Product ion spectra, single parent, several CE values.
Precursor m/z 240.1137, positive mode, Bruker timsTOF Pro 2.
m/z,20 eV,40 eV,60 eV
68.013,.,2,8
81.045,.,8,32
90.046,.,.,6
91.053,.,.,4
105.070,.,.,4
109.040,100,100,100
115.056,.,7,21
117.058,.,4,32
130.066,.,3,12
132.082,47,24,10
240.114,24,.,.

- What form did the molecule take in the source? [M+H-NH3]+
- For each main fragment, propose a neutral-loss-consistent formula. 132.082 C9H10N+; 130.066 C9H8N+; 117.058 C8H7N+; 115.056 C9H7+; 109.040 C5H5N2O+; 81.045 C4H5N2+
- Which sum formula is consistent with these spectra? C14H16N4O
- Structure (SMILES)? Cc1[nH]cnc1C(=O)NC1Cc2ccccc2C1N
